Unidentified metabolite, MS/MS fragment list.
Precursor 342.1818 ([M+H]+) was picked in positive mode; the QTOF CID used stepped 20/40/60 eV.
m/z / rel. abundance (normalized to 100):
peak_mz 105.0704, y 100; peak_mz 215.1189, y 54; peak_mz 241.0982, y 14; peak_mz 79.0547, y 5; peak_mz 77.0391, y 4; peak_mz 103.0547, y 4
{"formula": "C19H23N3O3", "smiles": "Cc1ccc(Cn2cccc(NC(=O)NC3CCOC3C)c2=O)cc1", "name": "3-(2-methyloxolan-3-yl)-1-{1-[(4-methylphenyl)methyl]-2-oxo-1,2-dihydropyridin-3-yl}urea"}
